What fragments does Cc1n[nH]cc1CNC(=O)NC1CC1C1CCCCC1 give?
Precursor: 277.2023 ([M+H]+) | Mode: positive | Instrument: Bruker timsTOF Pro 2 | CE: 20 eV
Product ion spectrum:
strong (>30%): 83.060 [C4H7N2+] 123.116 [C9H15+] 140.144 [C9H18N+]
medium (5-30%): 138.066 [C6H8N3O+] 195.152
weak (<5%): 183.151 [C10H19N2O+]
CCS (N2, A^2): 166.0
